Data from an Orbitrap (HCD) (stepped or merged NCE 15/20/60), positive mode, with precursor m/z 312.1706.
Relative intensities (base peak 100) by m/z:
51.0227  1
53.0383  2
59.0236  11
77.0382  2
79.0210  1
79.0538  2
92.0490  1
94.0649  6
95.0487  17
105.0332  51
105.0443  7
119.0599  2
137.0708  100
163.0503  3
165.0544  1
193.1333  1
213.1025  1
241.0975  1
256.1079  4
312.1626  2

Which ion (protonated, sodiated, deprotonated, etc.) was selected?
[M+H]+
Formula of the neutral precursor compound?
C18H21N3O2
What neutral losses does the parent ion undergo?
C4H8 (butene) to 256.1079
Identify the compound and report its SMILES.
N(C(=O)Nc1ccccc1)N(C(=O)c1ccccc1)C(C)(C)C
Library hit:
2-benzoyl-2-tert-butyl-N-phenylhydrazinecarboxamide
